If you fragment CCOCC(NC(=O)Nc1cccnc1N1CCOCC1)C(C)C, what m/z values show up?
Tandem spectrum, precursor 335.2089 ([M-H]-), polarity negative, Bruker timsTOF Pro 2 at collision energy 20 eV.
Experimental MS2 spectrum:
178.0987 / 999 = C9H12N3O- | 132.0570 / 272 = C7H6N3- | 335.2092 / 228 = C17H27N4O3- | 118.0414 / 132 = C6H4N3- | 109.0407 / 88 = C5H5N2O- | 146.0725 / 72 = C8H8N3- | 176.0839 / 63 = C9H10N3O- | 150.1035 / 48 = C8H12N3-
Ion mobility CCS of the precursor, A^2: 186.1
